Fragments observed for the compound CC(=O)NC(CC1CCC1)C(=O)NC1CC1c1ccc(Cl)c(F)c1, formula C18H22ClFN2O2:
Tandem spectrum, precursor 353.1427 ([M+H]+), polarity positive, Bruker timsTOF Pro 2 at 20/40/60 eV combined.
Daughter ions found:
mass	int [%]	Annotation
81.071	5	C6H9+
98.097	100	C6H12N+
99.094	2	C5H11N2+
133.046	2	C9H6F+
140.107	77	C8H14NO+
168.103	16	C9H14NO2+
169.024	3	C9H7ClF+
186.048	3	C9H10ClFN+
